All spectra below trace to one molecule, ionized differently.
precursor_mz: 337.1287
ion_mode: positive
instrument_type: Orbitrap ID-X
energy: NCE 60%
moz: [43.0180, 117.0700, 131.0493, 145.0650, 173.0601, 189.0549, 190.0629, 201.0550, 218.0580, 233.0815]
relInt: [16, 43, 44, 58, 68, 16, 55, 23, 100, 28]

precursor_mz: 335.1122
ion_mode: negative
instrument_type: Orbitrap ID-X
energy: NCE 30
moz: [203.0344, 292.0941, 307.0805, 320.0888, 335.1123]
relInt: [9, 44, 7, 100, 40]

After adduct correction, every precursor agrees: 336.1214 from 337.1287 as [M+H]+; 336.1195 from 335.1122 as [M-H]-.
1. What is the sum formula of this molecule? C17H20O7
2. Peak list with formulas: from the [M-H]- precursor, 320.0888 C16H16O7-; 307.0805 C15H15O7-; 292.0941 C15H16O6-; 203.0344 C11H7O4-
3. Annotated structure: o1c(=O)c(CCOCCOC)c(C)c2cc(OC)c(O)c(C=O)c12
